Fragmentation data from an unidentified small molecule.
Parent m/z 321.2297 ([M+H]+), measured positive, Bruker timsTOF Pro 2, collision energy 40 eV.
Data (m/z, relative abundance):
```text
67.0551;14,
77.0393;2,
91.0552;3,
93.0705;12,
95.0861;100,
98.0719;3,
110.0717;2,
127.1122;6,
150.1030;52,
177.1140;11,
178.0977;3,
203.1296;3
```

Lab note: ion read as [M+H]+, so M = 321.2297 - 1.0073 = 320.2224 Da.
With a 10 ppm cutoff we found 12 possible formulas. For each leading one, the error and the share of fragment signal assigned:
C14H29FN4O3 +0.2 ppm, 66%
C15H33N2O3P -1.4 ppm, 92%
C17H28N4O2 +3.7 ppm, 100%
C10H25FN10O +8.6 ppm, 68%
Best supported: C17H28N4O2, mass error +3.7 ppm, RDBE 6.
So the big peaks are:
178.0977 C9H12N3O+, loss of C8H17NO
177.1140 C9H13N4+, loss of C8H16O2
150.1030 C8H12N3+, loss of C9H17NO2
127.1122 C8H15O+, loss of C9H14N4O
95.0861 C7H11+, loss of C10H18N4O2
93.0705 C7H9+, loss of C10H20N4O2
67.0551 C5H7+, loss of C12H22N4O2
Substructure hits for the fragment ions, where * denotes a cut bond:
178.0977 *C1CCCN(c2ccn(C)n2)C1=O
127.1122 *C1CC(C)(OC)C1(C)C
95.0861 *C1CC(*)(C)C1(C)C
93.0705 *C1CC(*)(C)C1(C)C
Which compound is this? 3-[(3-methoxy-2,2,3-trimethylcyclobutyl)amino]-1-(1-methyl-1H-pyrazol-3-yl)piperidin-2-one, C17H28N4O2, SMILES COC1(C)CC(NC2CCCN(c3ccn(C)n3)C2=O)C1(C)C.
